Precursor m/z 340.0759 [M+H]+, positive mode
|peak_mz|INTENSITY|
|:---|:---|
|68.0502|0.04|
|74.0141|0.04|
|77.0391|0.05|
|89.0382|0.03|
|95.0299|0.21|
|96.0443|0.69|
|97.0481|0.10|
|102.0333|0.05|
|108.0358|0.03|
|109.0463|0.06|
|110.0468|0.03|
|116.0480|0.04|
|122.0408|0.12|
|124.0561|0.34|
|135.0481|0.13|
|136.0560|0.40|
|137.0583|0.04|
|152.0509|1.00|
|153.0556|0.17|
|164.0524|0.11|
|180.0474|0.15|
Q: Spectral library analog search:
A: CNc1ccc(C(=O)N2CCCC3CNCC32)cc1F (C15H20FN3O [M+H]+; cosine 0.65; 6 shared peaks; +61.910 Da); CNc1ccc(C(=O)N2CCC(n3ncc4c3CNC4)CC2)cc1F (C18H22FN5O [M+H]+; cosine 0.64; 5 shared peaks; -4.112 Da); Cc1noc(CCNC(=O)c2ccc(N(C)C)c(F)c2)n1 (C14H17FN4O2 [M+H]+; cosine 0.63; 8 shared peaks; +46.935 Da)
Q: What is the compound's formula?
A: C14H14FN3O4S
Q: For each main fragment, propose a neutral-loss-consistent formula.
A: 152.0509 C8H7FNO+, 136.0560 C8H7FN+, 124.0561 C7H7FN+, 96.0443 C5H6NO+, 95.0299 C6H4F+
Q: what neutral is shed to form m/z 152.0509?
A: C6H8N2O3S
Q: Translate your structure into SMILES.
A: Cc1cnc(CNS(=O)(=O)c2cc3c(cc2F)NC(=O)CC3)o1
Q: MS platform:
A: Bruker timsTOF Pro 2
Q: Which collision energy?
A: 60 eV
Q: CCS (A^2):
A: 263.6
